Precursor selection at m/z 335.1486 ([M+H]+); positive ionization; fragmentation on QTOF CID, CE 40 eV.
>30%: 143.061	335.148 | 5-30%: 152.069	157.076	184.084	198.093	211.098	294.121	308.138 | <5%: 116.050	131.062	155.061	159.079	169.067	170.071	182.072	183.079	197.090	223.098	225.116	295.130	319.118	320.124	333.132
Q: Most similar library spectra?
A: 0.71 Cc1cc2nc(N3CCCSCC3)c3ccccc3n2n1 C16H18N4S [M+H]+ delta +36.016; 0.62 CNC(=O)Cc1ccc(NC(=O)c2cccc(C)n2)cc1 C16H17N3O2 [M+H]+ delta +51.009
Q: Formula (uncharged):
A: C17H17F3N4
Q: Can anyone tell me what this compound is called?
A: 1-{2-methylpyrazolo[1,5-a]quinazolin-5-yl}-3-(trifluoromethyl)piperidine
Q: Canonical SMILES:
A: Cc1cc2nc(N3CCCC(C(F)(F)F)C3)c3ccccc3n2n1
